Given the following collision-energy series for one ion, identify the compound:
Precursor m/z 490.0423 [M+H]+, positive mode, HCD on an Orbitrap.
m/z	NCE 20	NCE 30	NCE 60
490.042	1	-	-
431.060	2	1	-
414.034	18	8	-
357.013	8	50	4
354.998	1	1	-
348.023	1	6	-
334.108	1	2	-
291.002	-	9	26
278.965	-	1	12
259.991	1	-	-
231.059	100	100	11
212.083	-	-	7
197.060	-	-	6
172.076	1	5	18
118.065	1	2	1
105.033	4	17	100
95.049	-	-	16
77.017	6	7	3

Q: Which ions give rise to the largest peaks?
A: 414.034 C20H17BrNO4+, 357.013 C18H14BrO3+, 231.059 C12H11N2OS+, 172.076 C11H10NO+
Q: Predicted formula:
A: C21H20BrN3O4S
Q: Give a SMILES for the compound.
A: COc1cc(C2NC(=S)NC(c3ccccc3)=C2C(C)=O)cc(Br)c1OCC(N)=O
